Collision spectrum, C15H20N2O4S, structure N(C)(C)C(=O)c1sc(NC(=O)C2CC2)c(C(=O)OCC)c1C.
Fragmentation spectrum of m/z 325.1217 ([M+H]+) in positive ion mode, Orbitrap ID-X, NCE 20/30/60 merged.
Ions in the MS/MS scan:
72.044: 100 <C3H6NO+>;
280.064: 72 <C13H14NO4S+>;
325.121: 58 <C15H21N2O4S+>;
212.038: 51 <C9H10NO3S+>;
184.006: 51;
69.033: 31 <C4H5O+>;
236.074: 31 <C12H14NO2S+>;
257.095: 25 <C11H17N2O3S+>;
165.996: 19;
208.043: 19 <C10H10NO2S+>;
279.080: 16 <C13H15N2O3S+>;
211.054: 10 <C9H11N2O2S+>;
234.022: 6 <C11H8NO3S+>;
140.016: 4;
41.039: 3 <C3H5+>
